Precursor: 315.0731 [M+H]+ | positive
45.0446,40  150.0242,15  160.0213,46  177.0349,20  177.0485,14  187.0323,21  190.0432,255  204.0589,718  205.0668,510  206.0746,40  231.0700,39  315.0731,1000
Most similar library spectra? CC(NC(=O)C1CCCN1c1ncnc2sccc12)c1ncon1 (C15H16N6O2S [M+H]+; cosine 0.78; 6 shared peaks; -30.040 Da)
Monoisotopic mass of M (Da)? 314.0660
Which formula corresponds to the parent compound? C15H14N4S2
Output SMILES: C(=NNc1ncnc2sc3c(c12)CCCC3)c1cccs1
What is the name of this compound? 2-thiophenecarbaldehyde 5,6,7,8-tetrahydro[1]benzothieno[2,3-d]pyrimidin-4-ylhydrazone
Instrument: Orbitrap ID-X
Collision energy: merged NCE 20/45/60
